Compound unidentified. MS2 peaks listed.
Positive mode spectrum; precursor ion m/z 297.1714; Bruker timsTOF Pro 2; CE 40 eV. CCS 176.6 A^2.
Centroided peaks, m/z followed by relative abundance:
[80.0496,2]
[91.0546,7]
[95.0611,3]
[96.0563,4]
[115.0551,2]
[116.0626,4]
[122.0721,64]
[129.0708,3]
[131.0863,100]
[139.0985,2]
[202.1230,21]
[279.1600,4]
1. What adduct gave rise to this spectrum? [M+H]+
2. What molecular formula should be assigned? C17H20N4O
3. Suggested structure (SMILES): O=C(Cc1ccc2c(c1)CCC2)NCCNc1ncccn1
